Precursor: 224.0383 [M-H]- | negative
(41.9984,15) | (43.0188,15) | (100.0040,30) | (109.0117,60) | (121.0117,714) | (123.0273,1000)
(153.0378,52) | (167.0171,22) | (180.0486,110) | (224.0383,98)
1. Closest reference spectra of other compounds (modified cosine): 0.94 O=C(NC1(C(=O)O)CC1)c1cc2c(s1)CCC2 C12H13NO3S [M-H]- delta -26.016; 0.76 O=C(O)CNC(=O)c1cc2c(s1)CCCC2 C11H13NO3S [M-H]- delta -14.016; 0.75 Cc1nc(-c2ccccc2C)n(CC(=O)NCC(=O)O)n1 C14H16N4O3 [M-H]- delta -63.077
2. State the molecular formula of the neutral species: C10H11NO3S
3. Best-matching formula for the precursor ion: C10H10NO3S-
4. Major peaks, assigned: 180.0486 C9H10NOS-; 153.0378 C8H9OS-; 123.0273 C7H7S-; 121.0117 C7H5S-; 109.0117 C6H5S-; 100.0040 C3H2NO3-
5. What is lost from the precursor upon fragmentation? CO2 (carbon dioxide) to 180.0486
6. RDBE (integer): 6
7. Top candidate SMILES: O=C(O)CNC(=O)c1cc2c(s1)CCC2
8. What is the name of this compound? 2-{4H,5H,6H-cyclopenta[b]thiophen-2-ylformamido}acetic acid
9. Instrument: Orbitrap ID-X
10. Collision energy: NCE 30%
